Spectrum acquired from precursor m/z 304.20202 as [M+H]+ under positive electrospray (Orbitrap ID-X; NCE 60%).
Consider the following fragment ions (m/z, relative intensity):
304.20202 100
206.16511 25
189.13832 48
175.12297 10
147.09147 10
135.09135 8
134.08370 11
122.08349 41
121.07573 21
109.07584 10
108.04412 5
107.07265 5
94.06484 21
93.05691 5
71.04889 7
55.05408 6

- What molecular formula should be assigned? C17H25N3O2
- Report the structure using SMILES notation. Cc1cc(N2CCC(CNC(=O)C3CCOC3)CC2)ccn1
